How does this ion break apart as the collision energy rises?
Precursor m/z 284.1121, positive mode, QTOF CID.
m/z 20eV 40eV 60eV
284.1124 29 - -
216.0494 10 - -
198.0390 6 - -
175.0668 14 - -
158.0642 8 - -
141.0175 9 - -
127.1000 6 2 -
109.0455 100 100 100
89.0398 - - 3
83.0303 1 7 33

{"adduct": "[M+H]+", "fragments": "216.0494 C9H11FNO2S+, 175.0668 C7H13NO2S+, 109.0455 C7H6F+", "formula": "C14H18FNO2S", "smiles": "O=C(CS(=O)Cc1cccc(F)c1)NC1CCCC1", "name": "N-cyclopentyl-2-[(3-fluorophenyl)methanesulfinyl]acetamide"}
